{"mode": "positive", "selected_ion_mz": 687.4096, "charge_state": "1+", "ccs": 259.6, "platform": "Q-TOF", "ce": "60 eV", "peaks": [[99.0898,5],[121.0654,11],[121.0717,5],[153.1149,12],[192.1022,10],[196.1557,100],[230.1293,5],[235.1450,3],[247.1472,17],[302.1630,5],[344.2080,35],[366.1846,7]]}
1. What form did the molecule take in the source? [2M+H]+
2. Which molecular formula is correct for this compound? C18H25N5O2
3. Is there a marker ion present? 121.0654 = methoxybenzyl
4. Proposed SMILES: CCc1nc(CN2CCN(C(=O)Cc3ccc(OC)cc3)CC2)n[nH]1
